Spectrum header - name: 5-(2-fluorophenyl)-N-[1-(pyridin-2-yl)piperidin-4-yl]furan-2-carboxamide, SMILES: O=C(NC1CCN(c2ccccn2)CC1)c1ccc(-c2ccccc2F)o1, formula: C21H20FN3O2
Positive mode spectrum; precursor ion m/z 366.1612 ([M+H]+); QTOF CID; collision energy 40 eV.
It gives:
{"mzs": [78.0345, 107.0608, 133.0452, 133.0767, 159.0924, 161.1079, 189.0353],
 "intensities": [5, 100, 6, 14, 2, 27, 19]}
